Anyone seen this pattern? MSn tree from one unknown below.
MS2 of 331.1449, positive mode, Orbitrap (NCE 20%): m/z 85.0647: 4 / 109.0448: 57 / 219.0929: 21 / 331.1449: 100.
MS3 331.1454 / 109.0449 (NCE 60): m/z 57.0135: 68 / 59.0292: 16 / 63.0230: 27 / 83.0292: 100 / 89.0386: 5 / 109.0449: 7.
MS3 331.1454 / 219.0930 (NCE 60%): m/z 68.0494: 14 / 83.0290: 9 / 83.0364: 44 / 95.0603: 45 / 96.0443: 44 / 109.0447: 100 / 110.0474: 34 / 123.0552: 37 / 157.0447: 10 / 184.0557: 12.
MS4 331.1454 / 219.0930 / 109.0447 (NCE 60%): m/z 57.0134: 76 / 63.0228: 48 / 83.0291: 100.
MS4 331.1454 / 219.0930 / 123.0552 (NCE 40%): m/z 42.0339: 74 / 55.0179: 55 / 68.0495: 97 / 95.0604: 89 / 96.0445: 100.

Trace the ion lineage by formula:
C18H20FN2O3+, minus C11H14N2O3 gives C7H6F+
C18H20FN2O3+, minus C6H8O2 gives C12H12FN2O+, minus C5H6N2O gives C7H6F+
C18H20FN2O3+, minus C6H8O2 gives C12H12FN2O+, minus C6H5F gives C6H7N2O+
Question: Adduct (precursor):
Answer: [M+H]+
Question: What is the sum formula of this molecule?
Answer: C18H19FN2O3
Question: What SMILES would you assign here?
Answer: O=C(Nc1ccc(=O)n(Cc2cccc(F)c2)c1)C1CCCOC1
